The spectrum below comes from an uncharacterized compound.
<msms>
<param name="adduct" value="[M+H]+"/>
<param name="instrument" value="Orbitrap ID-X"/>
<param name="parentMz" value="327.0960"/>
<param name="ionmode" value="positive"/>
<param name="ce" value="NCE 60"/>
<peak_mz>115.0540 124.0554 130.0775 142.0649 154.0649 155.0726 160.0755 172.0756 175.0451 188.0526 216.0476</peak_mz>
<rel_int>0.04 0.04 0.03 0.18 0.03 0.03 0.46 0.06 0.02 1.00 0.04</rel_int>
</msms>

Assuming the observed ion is [M+H]+, M is 327.0960 - 1.0073 = 326.0887 Da.
42 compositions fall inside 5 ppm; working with C18H15FN2OS (-0.6 ppm; RDBE 12).
Subformula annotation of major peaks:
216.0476 C12H10NOS+, loss of C6H6FN
188.0526 C11H10NS+, loss of C7H6FNO
142.0649 C10H8N+, loss of C8H8FNOS
124.0554 C7H7FN+, loss of C11H9NOS
Substructure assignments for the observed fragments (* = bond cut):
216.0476 *C(=O)CSc1cc(C)c2ccccc2n1
188.0526 *CSc1cc(C)c2ccccc2n1
142.0649 *c1cc(C)c2ccccc2n1
All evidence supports C18H15FN2OS with the connectivity Cc1cc(SCC(=O)Nc2ccccc2F)nc2ccccc12.
